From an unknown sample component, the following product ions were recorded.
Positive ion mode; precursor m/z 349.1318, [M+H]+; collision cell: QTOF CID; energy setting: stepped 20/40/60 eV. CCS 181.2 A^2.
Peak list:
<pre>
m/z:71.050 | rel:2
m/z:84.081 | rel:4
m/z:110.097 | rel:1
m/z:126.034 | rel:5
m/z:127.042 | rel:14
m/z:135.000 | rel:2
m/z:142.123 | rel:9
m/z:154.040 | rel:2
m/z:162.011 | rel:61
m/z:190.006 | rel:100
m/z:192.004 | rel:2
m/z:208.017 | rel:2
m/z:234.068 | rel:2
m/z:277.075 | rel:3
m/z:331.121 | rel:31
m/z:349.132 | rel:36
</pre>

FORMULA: C18H21ClN2O3
SMILES: O(C)CC1CN(C(=O)c2cc(Cl)cc3cccnc23)CC(C)(C)O1
